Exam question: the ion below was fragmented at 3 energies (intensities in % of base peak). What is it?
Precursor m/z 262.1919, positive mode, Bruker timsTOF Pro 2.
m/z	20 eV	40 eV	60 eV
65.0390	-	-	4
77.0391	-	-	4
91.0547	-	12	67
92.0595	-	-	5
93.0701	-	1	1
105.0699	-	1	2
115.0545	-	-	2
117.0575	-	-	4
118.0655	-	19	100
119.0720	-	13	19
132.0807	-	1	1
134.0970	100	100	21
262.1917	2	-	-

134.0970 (C9H12N+) is most intense at low collision energy but is overtaken by 118.0655 (C8H8N+) at high collision energy.
1. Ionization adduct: [M+H]+
2. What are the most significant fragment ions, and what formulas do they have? 134.0970 C9H12N+, 118.0655 C8H8N+, 91.0547 C7H7+
3. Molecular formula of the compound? C15H23N3O
4. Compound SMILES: CNC(=O)C1CCCN1Cc1ccccc1N(C)C
